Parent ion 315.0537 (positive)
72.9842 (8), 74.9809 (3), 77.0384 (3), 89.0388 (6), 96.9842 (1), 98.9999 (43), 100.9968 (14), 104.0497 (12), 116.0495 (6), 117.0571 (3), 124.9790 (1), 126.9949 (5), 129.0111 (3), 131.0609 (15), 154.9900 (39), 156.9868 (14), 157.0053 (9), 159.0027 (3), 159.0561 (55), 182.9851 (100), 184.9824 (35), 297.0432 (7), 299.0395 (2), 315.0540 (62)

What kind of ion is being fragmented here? [M+H]+. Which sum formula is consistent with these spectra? C16H11ClN2O3. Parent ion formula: C16H12ClN2O3+. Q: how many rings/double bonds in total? 12. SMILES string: Cc1cccc(NC(=O)c2cc(Cl)c3c(c2)OCO3)c1C#N. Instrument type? Bruker timsTOF Pro 2. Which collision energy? 20/40/60 eV combined. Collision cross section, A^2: 169.1.
